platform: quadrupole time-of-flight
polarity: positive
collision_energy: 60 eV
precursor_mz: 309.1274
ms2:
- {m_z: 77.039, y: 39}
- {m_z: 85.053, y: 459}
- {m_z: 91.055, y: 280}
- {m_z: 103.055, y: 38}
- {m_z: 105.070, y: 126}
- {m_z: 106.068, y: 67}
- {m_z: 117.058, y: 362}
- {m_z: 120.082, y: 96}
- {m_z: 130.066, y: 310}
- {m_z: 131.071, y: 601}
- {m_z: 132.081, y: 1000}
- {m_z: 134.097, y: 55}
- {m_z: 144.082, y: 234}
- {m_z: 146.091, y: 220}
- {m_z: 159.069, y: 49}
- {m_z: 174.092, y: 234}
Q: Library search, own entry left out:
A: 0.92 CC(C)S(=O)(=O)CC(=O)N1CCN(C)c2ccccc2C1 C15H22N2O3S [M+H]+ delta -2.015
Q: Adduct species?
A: [M+H]+
Q: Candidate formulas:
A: C23H16O (0.0 ppm), C15H20N2O3S (+2.1 ppm), C9H21N6O2PS (+5.5 ppm), C17H21ClO3 (+7.1 ppm), C12H22Cl2N4O (+9.9 ppm); 41 CHNOPSFCl formulas within 10 ppm
Q: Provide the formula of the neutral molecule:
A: C15H20N2O3S
Q: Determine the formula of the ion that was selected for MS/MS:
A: C15H21N2O3S+
Q: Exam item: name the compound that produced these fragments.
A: 2-(cyclopropanesulfonyl)-1-(1-methyl-2,3,4,5-tetrahydro-1H-1,4-benzodiazepin-4-yl)ethan-1-one
Q: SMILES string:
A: O=C(CS(=O)(=O)C1CC1)N1CCN(C)c2ccccc2C1
